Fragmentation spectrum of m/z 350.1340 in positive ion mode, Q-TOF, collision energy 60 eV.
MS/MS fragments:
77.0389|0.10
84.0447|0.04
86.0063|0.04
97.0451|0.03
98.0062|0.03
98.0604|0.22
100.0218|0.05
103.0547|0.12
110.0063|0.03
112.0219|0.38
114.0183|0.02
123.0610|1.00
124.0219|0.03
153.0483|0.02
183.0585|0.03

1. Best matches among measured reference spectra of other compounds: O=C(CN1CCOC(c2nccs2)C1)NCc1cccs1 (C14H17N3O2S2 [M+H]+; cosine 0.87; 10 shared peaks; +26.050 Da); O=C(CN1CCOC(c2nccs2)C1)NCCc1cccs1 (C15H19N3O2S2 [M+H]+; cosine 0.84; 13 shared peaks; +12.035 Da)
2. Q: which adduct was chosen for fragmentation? [M+H]+
3. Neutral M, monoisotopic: 349.1260
4. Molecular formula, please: C17H20FN3O2S
5. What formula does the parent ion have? C17H21FN3O2S+
6. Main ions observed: 123.0610 C8H8F+, 112.0219 C5H6NS+, 103.0547 C8H7+, 100.0218 C4H6NS+, 98.0604 C5H8NO+, 86.0063 C3H4NS+, 84.0447 C4H6NO+, 77.0389 C6H5+
7. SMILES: Cc1cc(CNC(=O)CN2CCOC(c3nccs3)C2)ccc1F
8. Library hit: N-[(4-fluoro-3-methylphenyl)methyl]-2-[2-(1,3-thiazol-2-yl)morpholin-4-yl]acetamide
